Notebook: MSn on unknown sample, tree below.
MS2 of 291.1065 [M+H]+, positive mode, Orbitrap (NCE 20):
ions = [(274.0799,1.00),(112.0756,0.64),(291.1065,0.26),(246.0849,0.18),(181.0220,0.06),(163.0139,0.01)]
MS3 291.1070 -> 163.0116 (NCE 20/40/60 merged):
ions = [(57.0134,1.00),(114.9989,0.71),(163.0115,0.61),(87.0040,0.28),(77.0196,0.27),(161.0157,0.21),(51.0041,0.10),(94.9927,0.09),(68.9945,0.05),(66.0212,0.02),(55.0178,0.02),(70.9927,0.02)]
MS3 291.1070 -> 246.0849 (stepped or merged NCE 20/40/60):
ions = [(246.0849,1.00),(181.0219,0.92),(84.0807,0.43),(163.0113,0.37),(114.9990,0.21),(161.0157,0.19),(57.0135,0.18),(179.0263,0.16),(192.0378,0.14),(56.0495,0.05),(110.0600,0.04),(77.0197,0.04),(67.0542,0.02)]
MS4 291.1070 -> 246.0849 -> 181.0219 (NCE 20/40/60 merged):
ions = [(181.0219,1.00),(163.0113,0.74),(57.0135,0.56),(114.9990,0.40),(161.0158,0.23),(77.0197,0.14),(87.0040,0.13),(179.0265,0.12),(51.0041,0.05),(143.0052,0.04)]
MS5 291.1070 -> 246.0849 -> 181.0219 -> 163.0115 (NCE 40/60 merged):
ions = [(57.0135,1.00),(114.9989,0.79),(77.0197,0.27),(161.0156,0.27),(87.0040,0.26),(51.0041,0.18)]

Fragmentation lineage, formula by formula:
C11H14F3N4O2+ -(C6H12N2O)-> C5H2F3N2O+
C11H14F3N4O2+ -(CH3NO)-> C10H11F3N3O+ -(C2H8FN)-> C8H3F2N2O+ -(H2O)-> C8HF2N2+
FORMULA	C11H13F3N4O2
SMILES	NC(=O)C1CCCN(C(=O)c2cc(C(F)(F)F)[nH]n2)C1
